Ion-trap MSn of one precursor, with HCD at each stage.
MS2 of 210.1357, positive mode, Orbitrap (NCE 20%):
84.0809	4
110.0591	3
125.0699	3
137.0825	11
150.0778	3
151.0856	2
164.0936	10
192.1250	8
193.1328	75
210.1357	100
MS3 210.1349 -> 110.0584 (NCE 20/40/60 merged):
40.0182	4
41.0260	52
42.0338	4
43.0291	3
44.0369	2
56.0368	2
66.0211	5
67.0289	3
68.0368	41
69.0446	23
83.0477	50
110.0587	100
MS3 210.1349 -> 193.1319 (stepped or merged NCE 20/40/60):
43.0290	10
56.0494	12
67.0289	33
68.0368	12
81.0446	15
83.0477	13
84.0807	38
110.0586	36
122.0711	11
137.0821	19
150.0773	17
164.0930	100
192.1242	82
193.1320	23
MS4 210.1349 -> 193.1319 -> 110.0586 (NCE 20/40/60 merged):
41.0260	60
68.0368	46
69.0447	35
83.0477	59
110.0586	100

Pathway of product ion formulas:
C9H16N5O+ -(C5H10NO)-> C4H6N4+
C9H16N5O+ -(HO)-> C9H15N5+ -(C5H9N)-> C4H6N4+
- In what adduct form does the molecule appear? [M+H]+
- What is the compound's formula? C9H15N5O
- Assign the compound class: Organic nitrogen compounds > Organonitrogen compounds > Amines
- Name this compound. minoxidil
- Elucidated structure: N=c1nc(N2CCCCC2)cc(N)n1O
